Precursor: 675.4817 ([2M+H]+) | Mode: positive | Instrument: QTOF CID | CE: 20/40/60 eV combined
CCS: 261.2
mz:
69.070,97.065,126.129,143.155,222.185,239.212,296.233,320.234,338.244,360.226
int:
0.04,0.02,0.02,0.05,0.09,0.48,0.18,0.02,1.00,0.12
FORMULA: C18H31N3O3
PRECURSOR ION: C36H63N6O6+
SMILES: CC(=O)NCC(=O)NCC1CCC(CNC(=O)C2(C)CCC2)CC1
